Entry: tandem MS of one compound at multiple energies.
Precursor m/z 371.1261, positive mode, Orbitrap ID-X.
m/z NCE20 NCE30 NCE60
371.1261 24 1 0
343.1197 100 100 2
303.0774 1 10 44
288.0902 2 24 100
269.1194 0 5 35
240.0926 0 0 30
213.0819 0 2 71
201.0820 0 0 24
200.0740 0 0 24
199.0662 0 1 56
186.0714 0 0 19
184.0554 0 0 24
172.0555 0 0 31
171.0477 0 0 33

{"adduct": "[M+H]+", "fragments": "303.0774 C16H8FN6+, 213.0819 C13H10FN2+, 201.0820 C12H10FN2+, 200.0740 C12H9FN2+, 199.0662 C12H8FN2+, 184.0554 C12H7FN+, 172.0555 C11H7FN+, 171.0477 C11H6FN+", "formula": "C17H15FN6O3", "smiles": "Cn1nnc(-c2ccc(-c3ccc(N4CC(CO)OC4=O)cc3F)cn2)n1", "name": "Tedizolid"}
